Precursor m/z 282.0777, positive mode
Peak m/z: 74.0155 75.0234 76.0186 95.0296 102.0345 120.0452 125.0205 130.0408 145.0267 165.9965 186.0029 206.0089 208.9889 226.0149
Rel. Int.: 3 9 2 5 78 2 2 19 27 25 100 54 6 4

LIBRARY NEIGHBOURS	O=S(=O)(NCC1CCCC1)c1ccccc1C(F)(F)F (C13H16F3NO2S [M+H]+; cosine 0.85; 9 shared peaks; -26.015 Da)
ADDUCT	[M+H]+
FORMULA	C11H14F3NO2S
SMILES	CC(C)CNS(=O)(=O)c1ccccc1C(F)(F)F
INSTRUMENT	Bruker timsTOF Pro 2
COLLISION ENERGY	stepped 20/40/60 eV
CCS	152.0
